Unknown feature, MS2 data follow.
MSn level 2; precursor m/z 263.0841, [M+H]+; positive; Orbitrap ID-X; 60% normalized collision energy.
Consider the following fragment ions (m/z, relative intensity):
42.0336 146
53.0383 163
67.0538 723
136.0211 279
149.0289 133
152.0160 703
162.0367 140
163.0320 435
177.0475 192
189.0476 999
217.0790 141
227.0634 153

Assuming [M+H]+, subtracting the adduct gives 263.0841 - 1.0073 = 262.0768 Da for the neutral.
Got 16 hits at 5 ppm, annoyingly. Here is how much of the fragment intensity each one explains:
C8H15ClN6S +0.3 ppm, 51%
C11H16FO4P -0.8 ppm, 67%
C12H16ClFO3 -1.4 ppm, 63%
C13H14N2O2S -3.0 ppm, 100%
C7H13F3N2O5 -3.2 ppm, 49%
In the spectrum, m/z 136.0211 is attributed to C7H6NS+ from C13H14N2O2S, which C11H16FO4P cannot reproduce.
Final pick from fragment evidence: C13H14N2O2S, at -3.0 ppm, RDBE 8.
Annotated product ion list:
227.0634 C13H11N2S+, loss of two waters (H4O2)
217.0790 C12H13N2S+, loss of formic acid (or H2O + CO) (CH2O2)
189.0476 C10H9N2S+, loss of C3H6O2
177.0475 C9H9N2S+, loss of C4H6O2
163.0320 C8H7N2S+, loss of C5H8O2
136.0211 C7H6NS+, loss of C6H9NO2
67.0538 C5H7+, loss of C8H8N2O2S
53.0383 C4H5+, loss of C9H10N2O2S
42.0336 C2H4N+, loss of C11H11NO2S
Suggested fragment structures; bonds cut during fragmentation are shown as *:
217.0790 *C1CCCN(c2nc3ccccc3s2)C1
136.0211 *c1nc2ccccc2s1
Output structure O=C(O)C1CCCN(c2nc3ccccc3s2)C1, formula C13H14N2O2S.
The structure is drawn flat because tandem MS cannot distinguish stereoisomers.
